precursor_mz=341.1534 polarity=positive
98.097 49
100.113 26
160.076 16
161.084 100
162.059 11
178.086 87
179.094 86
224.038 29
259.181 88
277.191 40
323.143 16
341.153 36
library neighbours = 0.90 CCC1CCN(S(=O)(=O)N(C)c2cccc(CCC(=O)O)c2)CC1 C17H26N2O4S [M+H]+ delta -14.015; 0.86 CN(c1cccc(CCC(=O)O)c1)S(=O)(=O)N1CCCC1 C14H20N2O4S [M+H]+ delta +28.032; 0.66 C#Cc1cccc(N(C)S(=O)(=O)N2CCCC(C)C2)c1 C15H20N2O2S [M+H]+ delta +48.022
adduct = [M+H]+
candidate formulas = C24H20O2 (-0.6 ppm), C16H24N2O4S (+1.3 ppm), C17H25FN2S2 (+5.3 ppm), C12H24N2O9 (-6.0 ppm); 58 CHNOPSFCl formulas within 10 ppm
formula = C16H24N2O4S
fragments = 179.094 C10H13NO2+, 178.086 C10H12NO2+, 161.084 C10H11NO+
smiles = CN(c1cccc(CCC(=O)O)c1)S(=O)(=O)N1CCCCCC1
instrument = Bruker timsTOF Pro 2
collision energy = 20 eV
ccs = 171.6
